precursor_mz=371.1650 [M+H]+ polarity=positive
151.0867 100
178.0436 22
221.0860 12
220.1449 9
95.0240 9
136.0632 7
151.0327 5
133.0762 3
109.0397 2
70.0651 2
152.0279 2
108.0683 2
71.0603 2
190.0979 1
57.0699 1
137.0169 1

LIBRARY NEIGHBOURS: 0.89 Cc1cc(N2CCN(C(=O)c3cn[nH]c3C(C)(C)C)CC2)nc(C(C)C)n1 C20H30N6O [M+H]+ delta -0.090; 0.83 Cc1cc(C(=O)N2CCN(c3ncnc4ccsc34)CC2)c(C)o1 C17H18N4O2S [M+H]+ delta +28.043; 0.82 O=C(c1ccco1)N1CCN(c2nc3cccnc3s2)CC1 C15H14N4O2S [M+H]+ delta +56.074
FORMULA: C18H22N6OS
FRAGMENTS: 221.0860 C10H13N4S+; 220.1449 C12H18N3O+; 178.0436 C8H8N3S+; 151.0867 C8H11N2O+; 95.0240 C4H3N2O+
SMILES: n1cc(C(=O)N2CCN(c3ncnc4sccc34)CC2)c(C(C)(C)C)[nH]1
INSTRUMENT: Orbitrap ID-X
COLLISION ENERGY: 60% (normalized)
